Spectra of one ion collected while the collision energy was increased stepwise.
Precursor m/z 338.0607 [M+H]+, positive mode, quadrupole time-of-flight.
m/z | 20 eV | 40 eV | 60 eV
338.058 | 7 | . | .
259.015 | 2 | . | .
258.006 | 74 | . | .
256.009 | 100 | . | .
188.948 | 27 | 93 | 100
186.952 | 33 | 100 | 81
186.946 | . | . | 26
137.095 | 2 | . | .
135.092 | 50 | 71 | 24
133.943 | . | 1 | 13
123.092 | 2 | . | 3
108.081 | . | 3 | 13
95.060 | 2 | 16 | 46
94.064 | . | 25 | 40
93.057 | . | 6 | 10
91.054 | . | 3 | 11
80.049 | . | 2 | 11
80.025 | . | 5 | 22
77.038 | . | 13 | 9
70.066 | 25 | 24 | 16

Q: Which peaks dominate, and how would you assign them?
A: 256.009 C9H11BrN3O+; 186.952 C5H4BrN2O+; 135.092 C8H11N2+; 108.081 C7H10N+; 95.060 C5H7N2+; 94.064 C6H8N+; 93.057 C6H7N+; 80.049 C5H6N+
Q: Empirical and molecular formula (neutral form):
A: C13H16BrN5O
Q: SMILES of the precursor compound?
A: Cc1n[nH]c(C(=O)N2CCCC2c2cnn(C)c2)c1Br
